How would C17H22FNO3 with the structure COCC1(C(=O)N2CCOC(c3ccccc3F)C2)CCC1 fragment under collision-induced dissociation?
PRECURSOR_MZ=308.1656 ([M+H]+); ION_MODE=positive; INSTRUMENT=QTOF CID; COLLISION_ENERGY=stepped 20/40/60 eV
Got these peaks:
MAJOR, over 30%: 67.054; 99.081; 308.166. MODERATE, 5 to 30%: 65.039; 95.049; 109.045; 127.076; 164.087.
Collision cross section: 168.6
